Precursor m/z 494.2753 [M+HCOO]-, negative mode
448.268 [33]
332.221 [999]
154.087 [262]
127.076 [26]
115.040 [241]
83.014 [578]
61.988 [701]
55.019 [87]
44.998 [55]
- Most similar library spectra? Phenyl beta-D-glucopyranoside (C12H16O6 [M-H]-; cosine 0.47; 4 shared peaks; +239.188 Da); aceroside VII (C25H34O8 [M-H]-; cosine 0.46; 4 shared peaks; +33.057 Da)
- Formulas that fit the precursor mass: C15H37F2N7O6 (-0.5 ppm), C24H34F3N5 (+1.0 ppm), C25H39NO6 (-1.4 ppm), C16H38F3N7O2S (+2.5 ppm), C23H39ClF3N3 (-3.0 ppm); 25 CHNOPSFCl formulas within 5 ppm
- Best-fit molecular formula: C25H39NO6
- npclassifier: Alkaloids; Pseudoalkaloids
- In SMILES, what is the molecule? COC(=O)C=CC(O)C(O)CCC(C)=CC1C=C(C)C(C)C2C(CC(C)C)NC(=O)C12O
- Compound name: Amiaspochalasin I
- MS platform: Orbitrap ID-X
- Which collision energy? merged NCE 15/20/60
